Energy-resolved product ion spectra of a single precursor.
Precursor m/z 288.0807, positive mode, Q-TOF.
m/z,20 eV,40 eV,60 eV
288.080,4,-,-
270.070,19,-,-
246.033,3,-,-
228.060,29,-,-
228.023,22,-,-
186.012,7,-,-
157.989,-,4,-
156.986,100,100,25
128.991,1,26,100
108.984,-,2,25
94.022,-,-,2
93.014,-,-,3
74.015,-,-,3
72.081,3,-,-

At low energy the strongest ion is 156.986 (C7H3ClFO+), but at high energy 128.991 (C6H3ClF+) outgrows it.
ADDUCT: [M+H]+
FORMULA: C13H15ClFNO3
SMILES: CC(C)N(CCC(=O)O)C(=O)c1ccc(F)c(Cl)c1
NAME: 3-[1-(3-chloro-4-fluorophenyl)-N-(propan-2-yl)formamido]propanoic acid
